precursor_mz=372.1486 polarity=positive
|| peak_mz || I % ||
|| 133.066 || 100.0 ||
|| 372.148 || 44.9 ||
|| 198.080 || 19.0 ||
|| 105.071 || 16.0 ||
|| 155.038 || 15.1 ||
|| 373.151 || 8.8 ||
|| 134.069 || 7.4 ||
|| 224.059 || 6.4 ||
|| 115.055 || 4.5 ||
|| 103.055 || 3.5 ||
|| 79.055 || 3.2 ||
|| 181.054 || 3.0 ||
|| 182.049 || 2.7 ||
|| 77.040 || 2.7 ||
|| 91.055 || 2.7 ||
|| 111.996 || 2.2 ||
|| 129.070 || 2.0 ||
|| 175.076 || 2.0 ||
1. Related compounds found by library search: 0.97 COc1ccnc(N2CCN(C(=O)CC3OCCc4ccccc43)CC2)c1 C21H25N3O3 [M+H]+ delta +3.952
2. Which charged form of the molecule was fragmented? [M+H]+
3. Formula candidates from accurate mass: C17H23ClFN3O3 (+0.3 ppm), C16H15F2N9 (-1.4 ppm), C20H22ClN3O2 (+3.4 ppm), C15H23Cl2N7 (+5.7 ppm), C17H23ClF5N (-7.0 ppm); 77 CHNOPSFCl formulas within 10 ppm
4. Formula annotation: C20H22ClN3O2
5. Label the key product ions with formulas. 224.059 C10H11ClN3O+, 198.080 C9H13ClN3+, 155.038 C7H8ClN2+, 133.066 C9H9O+, 105.071 C8H9+
6. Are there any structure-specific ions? 91.055 = benzyl/tropylium; 77.040 = phenyl
7. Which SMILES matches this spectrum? Clc1ccc(N2CCN(C(=O)CC3OCCc4ccccc43)CC2)nc1
8. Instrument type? Bruker timsTOF Pro 2
9. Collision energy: 20/40/60 eV combined
